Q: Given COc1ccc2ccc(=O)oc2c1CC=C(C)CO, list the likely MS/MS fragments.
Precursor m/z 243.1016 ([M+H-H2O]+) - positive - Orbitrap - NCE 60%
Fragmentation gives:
productMz <- c(41.038, 91.054, 95.049, 103.054, 115.054, 117.070, 128.062, 129.070, 131.049, 145.064, 159.044, 185.060)
RelativeIntensity <- c(54, 162, 72, 395, 207, 125, 127, 61, 999, 74, 54, 73)
annotation <- c("C3H5+", "C7H7+", NA, "C8H7+", "C9H7+", "C9H9+", NA, NA, "C9H7O+", "C10H9O+", "C10H7O2+", "C12H9O2+")
